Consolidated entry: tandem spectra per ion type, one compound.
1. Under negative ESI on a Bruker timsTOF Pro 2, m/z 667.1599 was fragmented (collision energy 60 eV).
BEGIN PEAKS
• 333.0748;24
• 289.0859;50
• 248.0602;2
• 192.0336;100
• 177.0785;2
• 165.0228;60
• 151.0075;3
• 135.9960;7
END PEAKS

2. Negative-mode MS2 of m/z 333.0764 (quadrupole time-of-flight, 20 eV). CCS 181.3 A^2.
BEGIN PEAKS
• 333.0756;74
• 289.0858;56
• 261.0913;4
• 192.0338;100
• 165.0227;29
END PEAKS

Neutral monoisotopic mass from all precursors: 334.0836 from 667.1599 as [2M-H]-, 334.0837 from 333.0764 as [M-H]-.
Formula	C15H15ClN4O3
Fragments	from the [2M-H]- precursor, 289.0859 C14H14ClN4O-, 192.0336 C9H7ClN3-
Smiles	Cc1nn(-c2cccc(Cl)c2)nc1C(=O)N1CCCC1C(=O)O
